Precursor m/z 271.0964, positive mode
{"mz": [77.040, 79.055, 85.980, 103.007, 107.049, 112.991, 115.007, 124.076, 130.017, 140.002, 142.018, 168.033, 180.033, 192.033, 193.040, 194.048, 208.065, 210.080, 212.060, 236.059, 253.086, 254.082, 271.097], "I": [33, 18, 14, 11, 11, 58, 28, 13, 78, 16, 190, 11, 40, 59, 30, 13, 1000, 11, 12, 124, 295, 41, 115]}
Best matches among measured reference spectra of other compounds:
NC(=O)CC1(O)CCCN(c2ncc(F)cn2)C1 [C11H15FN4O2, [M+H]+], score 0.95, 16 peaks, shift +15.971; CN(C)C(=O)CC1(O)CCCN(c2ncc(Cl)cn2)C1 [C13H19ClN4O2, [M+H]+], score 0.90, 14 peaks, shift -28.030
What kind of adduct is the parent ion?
[M+H]+
Elemental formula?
C11H15ClN4O2
What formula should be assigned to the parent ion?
C11H16ClN4O2+
Parent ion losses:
H2O (water) to 253.086
Assigned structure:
NC(=O)CC1(O)CCCN(c2ncc(Cl)cn2)C1
MS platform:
Bruker timsTOF Pro 2
CE:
20/40/60 eV combined
Collision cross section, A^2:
153.6
